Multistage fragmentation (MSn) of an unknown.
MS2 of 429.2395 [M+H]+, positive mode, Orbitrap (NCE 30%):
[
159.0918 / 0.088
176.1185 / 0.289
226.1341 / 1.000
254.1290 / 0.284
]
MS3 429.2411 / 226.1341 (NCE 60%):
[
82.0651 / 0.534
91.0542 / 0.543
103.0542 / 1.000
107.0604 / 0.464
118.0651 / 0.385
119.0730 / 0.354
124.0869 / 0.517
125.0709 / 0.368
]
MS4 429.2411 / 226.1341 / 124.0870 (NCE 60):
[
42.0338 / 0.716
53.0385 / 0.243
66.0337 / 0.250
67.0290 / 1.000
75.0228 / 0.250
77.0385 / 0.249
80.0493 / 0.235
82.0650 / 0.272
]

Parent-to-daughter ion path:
C25H29N6O+, minus C11H13N3O gives C14H16N3+, minus C8H6 gives C6H10N3+
Give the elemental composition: C25H28N6O
Is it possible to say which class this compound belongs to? Amino acids, peptides, and analogues
Structure, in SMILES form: Cc1cc(C)nc(NC(Cc2ccccc2)C(=O)NCCc2nc3ccccc3n2C)n1
